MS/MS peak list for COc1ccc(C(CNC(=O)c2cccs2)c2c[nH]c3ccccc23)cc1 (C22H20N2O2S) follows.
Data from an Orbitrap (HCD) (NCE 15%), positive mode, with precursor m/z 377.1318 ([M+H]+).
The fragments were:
30-100% at m/z 260.074 [C14H14NO2S+].
5-30% at m/z 135.044, 110.990 [C5H3OS+].
0-5% at m/z 269.074 [C15H13N2OS+], 217.068, 176.070 [C10H10NO2+], 152.016 [C7H6NOS+].
